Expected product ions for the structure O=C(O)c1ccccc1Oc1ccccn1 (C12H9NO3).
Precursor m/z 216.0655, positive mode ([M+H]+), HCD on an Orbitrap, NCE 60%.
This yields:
strong (>30%): 78.0338 [C5H4N+] 96.0444 [C5H6NO+] 115.0542 142.0652 [C10H8N+] 170.0602 [C11H8NO+]
medium (5-30%): 51.0230 116.0495 140.0496 [C10H6N+] 198.0551 [C12H8NO2+]
weak (<5%): 95.0491 [C6H7O+] 104.0495 130.0288 141.0574 [C10H7N+] 146.0601
